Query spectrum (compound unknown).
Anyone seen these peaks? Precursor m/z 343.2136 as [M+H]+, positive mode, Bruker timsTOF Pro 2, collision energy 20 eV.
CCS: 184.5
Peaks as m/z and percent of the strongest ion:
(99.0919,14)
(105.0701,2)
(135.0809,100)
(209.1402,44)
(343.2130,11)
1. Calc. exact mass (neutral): 342.2056
2. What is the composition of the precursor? C19H27N4O2+
3. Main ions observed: 209.1402 C10H17N4O+, 135.0809 C9H11O+, 99.0919 C5H11N2+
4. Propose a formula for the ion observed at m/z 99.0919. C5H11N2+
5. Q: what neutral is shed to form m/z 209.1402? C9H10O
6. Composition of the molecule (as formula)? C19H26N4O2
7. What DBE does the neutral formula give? 9
8. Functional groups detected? methoxy; tertiary amine; benzene ring; piperazine
9. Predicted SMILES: C1CN(Cc2nnc(C3CC3)o2)CCN1C(C)c1ccccc1OC
10. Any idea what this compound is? 1-[(5-cyclopropyl-1,3,4-oxadiazol-2-yl)methyl]-4-[1-(2-methoxyphenyl)ethyl]piperazine
